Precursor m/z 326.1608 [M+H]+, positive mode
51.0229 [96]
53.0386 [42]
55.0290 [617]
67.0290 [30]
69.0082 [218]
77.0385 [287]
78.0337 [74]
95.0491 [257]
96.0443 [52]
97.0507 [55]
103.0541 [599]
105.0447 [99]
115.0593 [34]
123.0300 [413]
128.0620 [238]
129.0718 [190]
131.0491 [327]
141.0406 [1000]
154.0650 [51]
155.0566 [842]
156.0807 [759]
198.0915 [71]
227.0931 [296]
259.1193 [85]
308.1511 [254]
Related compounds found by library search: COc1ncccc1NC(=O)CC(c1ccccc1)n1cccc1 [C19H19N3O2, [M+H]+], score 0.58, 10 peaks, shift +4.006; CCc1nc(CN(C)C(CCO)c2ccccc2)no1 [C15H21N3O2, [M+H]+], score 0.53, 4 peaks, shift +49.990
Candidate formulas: C17H27NOS2 (+0.4 ppm), C9H23N7O4S (+0.9 ppm), C17H19N5O2 (-1.1 ppm), C9H21ClFN9O (-2.0 ppm), C12H19F4N5O (+2.9 ppm); 15 CHNOPSFCl formulas within 5 ppm
What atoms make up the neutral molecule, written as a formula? C17H19N5O2
Interpreted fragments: 156.0807 C11H10N+; 155.0566 C5H7N4O2+; 141.0406 C4H5N4O2+
Proposed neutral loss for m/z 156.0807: C6H10N4O2
Do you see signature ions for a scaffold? 77.0385 = phenyl
SMILES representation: COCc1nc(NC(=O)CC(c2ccccc2)n2cccc2)n[nH]1
Instrument: Orbitrap ID-X, MSn scans merged into one pseudo-MS2
Energy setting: NCE 20/30/40/60 merged
